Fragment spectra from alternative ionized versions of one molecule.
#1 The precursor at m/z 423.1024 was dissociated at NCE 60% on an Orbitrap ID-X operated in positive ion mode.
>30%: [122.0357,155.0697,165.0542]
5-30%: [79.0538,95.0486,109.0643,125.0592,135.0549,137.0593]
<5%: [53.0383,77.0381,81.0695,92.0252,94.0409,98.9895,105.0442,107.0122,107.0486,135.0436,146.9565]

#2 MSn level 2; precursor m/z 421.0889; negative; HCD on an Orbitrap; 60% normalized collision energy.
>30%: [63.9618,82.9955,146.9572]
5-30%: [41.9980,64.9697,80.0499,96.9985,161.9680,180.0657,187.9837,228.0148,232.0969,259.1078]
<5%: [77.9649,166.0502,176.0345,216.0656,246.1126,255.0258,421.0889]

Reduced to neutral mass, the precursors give 422.0951 from 423.1024 as [M+H]+, 422.0962 from 421.0889 as [M-H]-.
formula	C19H22N2O5S2
fragments	from the [M+H]+ precursor, 165.0542 C9H9O3+; 137.0593 C8H9O2+; 125.0592 C7H9O2+; 122.0357 C7H6O2+; 95.0486 C6H7O+
smiles	COc1cc(OC)cc(C(=O)N2CC3CC2CC3NS(=O)(=O)c2cccs2)c1
